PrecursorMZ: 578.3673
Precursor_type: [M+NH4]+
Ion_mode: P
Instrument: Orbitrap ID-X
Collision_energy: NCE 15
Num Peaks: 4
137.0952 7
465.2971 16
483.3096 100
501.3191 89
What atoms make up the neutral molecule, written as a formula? C32H48O8
State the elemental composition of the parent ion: C32H52NO8+
Can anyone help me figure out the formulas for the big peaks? 501.3191 C30H45O6+; 483.3096 C30H43O5+; 465.2971 C30H41O4+
What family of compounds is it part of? Steroids and steroid derivatives
Annotated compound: CUCURBITACIN Q1
Structure, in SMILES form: CC(=O)OC(C)(C)C=CC(=O)C(C)(O)C1C(O)CC2(C)C3CC=C4C(CC(O)C(O)C4(C)C)C3(C)C(=O)CC12C
